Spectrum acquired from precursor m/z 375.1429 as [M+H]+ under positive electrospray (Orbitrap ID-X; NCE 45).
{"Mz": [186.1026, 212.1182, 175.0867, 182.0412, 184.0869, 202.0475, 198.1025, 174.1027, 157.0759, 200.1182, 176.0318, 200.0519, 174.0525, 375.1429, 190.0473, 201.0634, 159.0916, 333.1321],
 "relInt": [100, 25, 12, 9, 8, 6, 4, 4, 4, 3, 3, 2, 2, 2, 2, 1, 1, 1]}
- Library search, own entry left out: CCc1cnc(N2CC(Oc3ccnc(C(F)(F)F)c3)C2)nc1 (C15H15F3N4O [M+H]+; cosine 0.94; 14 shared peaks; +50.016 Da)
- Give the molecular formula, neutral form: C19H17F3N4O
- Formula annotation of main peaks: 212.1182 C13H14N3+; 202.0475 C9H7F3NO+; 198.1025 C12H12N3+; 186.1026 C11H12N3+; 184.0869 C11H10N3+; 182.0412 C9H6F2NO+; 174.1027 C10H12N3+; 157.0759 C10H9N2+
- Proposed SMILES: N#Cc1cc2c(nc1N1CC(Oc3ccnc(C(F)(F)F)c3)C1)CCCC2
